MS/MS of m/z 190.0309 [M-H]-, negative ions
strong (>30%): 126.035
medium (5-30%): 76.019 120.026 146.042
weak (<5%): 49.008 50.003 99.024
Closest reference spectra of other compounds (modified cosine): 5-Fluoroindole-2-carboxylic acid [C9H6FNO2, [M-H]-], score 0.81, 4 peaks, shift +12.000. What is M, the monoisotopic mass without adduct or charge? 191.0383. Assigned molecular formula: C10H6FNO2. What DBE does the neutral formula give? 8. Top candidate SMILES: c12ccncc1c(C(=O)O)cc(F)c2. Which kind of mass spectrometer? Orbitrap ID-X. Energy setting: NCE 60.
